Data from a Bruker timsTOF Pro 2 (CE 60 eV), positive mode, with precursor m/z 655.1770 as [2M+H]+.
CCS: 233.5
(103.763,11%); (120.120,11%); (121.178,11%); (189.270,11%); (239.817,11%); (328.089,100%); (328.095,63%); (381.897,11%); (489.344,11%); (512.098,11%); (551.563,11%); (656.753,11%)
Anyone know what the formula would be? C14H15F2N3O2S. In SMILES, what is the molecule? Cc1cc(S(=O)(=O)NC2CC(C)n3ccnc32)c(F)cc1F.
